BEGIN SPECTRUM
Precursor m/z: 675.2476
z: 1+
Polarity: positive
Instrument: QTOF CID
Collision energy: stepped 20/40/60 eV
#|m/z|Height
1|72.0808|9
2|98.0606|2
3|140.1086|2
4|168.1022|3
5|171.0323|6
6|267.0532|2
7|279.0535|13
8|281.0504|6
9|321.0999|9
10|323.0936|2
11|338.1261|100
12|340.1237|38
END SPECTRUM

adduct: [2M+H]+
formula: C16H20ClN3O3
precursor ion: C32H41Cl2N6O6+
rdbe: 8
smiles: CC(C)N1CC(C(=O)Nc2ccc(C(N)=O)c(Cl)c2)CCC1=O
